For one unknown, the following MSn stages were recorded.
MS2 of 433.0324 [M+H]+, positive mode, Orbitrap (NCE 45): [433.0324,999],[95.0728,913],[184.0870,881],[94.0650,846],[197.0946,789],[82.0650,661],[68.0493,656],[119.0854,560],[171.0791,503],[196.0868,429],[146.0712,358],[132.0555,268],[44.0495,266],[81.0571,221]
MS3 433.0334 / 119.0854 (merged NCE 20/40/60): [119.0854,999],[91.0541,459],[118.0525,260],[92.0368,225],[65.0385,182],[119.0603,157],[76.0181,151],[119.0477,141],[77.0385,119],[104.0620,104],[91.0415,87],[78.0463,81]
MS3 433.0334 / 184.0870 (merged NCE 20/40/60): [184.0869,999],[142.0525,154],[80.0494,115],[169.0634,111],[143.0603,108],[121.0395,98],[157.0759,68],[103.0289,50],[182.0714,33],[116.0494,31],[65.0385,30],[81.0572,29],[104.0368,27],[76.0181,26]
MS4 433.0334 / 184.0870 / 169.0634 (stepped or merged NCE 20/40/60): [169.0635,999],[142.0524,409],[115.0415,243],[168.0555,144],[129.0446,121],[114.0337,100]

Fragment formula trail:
C18H18BrN4O2S+, minus C7H8BrNO2S gives C11H10N3+, minus CH3 gives C10H7N3+
FORMULA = C18H17BrN4O2S
SMILES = N#Cc1ccc(N2CC3CN(S(=O)(=O)c4ccccc4Br)CC3C2)nc1
